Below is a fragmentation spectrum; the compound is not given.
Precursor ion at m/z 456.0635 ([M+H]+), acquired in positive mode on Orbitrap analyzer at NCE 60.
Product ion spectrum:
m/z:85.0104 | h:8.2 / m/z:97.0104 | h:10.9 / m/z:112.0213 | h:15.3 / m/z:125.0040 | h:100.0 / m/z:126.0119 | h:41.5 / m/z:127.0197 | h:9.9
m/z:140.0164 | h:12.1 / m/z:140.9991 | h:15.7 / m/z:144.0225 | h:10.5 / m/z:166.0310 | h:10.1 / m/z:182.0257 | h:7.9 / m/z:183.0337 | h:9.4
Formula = C16H17N5O7S2
Name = cefotaxime
Smiles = CON=C(C(=O)NC1C(=O)N2C(C(=O)O)=C(COC(C)=O)CSC12)c1csc(N)n1
Reported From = Melodinus khasianus, Melodinus cochinchinensis
